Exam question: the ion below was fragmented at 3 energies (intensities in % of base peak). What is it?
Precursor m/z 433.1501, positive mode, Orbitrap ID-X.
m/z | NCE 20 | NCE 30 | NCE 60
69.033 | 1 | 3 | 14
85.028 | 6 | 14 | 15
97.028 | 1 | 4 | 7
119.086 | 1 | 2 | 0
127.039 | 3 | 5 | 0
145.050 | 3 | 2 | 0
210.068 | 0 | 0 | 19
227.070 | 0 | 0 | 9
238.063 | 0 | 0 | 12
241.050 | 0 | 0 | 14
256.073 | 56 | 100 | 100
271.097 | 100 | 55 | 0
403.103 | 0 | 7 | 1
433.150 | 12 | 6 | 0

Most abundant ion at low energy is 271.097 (C16H15O4+); at high energy it is 256.073 (C15H12O4+).
ADDUCT	[M+H]+
FRAGMENTS	271.097 C16H15O4+; 256.073 C15H12O4+; 241.050 C14H9O4+; 238.063 C15H10O3+; 210.068 C14H10O2+; 85.028 C4H5O2+; 69.033 C4H5O+
FORMULA	C22H24O9
SMILES	c12c(ccc(O)c1OC)C(C1OC(CO)C(O)C(O)C1O)c1cc(C)cc(O)c1C2=O
NAME	Homonataloin B
